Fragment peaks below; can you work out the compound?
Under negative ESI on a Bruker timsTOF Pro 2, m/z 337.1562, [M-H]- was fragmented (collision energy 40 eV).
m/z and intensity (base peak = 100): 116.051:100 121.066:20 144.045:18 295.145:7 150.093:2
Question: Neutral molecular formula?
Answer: C20H22N2O3
Question: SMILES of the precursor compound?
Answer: COc1cc(C)cc(CNC(=O)C2Cc3ccccc3N2C(C)=O)c1
